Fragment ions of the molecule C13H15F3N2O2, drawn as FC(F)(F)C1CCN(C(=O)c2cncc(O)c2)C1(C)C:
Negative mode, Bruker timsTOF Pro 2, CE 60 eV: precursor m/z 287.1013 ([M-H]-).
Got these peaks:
# major (above 30% of base peak)
93.022 [C5H3NO-], 94.030 [C5H4NO-], 149.036 [C7H5N2O2-]
# moderate (5-30%)
119.026, 140.016, 147.019, 160.028 [C8H4N2O2-], 161.036 [C8H5N2O2-], 163.052 [C8H7N2O2-], 183.057 [C11H7N2O-]
# minor (below 5%)
107.038 [C6H5NO-], 120.045, 122.024 [C6H4NO2-], 132.033 [C7H4N2O-], 133.041 [C7H5N2O-], 148.029 [C7H4N2O2-], 161.048 [C9H7NO2-], 175.051 [C9H7N2O2-], 203.028, 225.065 [C11H8F3N2-]
Collision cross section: 163.6
